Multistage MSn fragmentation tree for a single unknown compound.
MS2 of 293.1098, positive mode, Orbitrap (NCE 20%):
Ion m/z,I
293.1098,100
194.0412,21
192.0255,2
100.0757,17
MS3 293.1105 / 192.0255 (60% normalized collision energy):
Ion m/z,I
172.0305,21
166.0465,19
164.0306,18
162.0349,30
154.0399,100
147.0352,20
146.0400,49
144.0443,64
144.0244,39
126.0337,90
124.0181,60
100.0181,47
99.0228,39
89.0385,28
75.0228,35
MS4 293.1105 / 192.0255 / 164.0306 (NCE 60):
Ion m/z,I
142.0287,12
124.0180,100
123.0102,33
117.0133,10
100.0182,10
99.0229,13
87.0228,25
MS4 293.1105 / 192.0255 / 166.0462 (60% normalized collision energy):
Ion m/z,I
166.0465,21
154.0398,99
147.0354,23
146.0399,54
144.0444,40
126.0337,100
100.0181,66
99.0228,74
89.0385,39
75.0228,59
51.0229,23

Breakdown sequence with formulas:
C15H15F2N2O2+, minus C5H11NO gives C10H4F2NO+, minus CO gives C9H4F2N+
What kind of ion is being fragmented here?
[M+H]+
Molecular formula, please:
C15H14F2N2O2
Tentative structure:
O=C(c1cnc2c(F)ccc(F)c2c1)N1CCCC(O)C1
